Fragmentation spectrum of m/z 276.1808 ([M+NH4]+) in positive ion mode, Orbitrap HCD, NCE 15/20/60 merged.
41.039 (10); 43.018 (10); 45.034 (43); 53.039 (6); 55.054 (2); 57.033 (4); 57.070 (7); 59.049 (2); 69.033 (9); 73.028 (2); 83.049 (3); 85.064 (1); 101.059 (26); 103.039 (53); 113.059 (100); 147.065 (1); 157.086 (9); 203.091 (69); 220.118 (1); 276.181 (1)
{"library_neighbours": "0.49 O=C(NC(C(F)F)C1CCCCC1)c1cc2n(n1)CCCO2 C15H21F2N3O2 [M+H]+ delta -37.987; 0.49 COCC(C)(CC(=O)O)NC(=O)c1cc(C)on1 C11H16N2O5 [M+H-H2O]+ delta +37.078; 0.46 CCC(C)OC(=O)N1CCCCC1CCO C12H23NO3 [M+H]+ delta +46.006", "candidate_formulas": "C9H18F4N4 (+0.8 ppm), C13H22O5 (+1.0 ppm), C7H15FN10 (+1.8 ppm), C14H26S2 (-2.4 ppm), C14H18N4O (-4.2 ppm)", "formula": "C13H22O5", "diagnostic_ions": "57.070 = butyl cation", "rdbe": "3", "name": "PROPARGYL-PEG2-CH2CO2TBU", "smiles": "C#CCOCCOCCOCC(=O)OC(C)(C)C"}
